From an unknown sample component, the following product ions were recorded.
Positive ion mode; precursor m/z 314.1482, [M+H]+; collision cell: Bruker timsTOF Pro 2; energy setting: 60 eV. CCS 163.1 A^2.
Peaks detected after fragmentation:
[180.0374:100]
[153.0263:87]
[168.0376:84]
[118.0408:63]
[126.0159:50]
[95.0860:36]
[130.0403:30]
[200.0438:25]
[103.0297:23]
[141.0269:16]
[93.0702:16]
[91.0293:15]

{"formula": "C15H18F3N3O", "smiles": "COC1CCCCCC1Nc1nc(C(F)(F)F)ccc1C#N"}
